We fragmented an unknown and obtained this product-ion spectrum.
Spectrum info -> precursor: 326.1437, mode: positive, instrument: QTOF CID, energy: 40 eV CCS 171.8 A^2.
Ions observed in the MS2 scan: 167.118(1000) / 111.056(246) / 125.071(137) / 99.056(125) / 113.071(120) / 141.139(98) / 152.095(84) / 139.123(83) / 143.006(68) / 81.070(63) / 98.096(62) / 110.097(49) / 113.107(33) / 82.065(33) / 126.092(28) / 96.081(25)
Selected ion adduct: [M+H]+
Monoisotopic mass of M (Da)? 325.1357
Molecular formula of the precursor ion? C16H22ClFN3O+
Write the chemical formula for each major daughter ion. 167.118 C9H15N2O+; 111.056 C5H7N2O+; 99.056 C4H7N2O+
Peak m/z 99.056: C4H7N2O+
Identify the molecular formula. C16H21ClFN3O
Give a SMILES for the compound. CN1C2CCC1CN(C(=O)NCc1ccc(F)c(Cl)c1)CC2
